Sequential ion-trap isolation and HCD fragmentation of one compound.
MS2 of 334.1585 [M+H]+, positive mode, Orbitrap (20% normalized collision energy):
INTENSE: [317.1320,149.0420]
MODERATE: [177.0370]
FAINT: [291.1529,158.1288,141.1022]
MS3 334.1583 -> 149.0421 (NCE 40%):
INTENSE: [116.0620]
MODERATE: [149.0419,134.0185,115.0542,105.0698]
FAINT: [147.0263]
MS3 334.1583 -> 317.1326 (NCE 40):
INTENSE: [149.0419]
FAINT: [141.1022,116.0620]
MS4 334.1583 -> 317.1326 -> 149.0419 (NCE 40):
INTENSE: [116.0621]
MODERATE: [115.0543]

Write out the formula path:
C17H24N3O2S+ -(C8H15N3O2)-> C9H9S+
C17H24N3O2S+ -(H3N)-> C17H21N2O2S+ -(C8H12N2O2)-> C9H9S+
Formula	C17H23N3O2S
Smiles	NC(=O)NCC1CCCN(C(=O)C2CCSc3ccccc32)C1
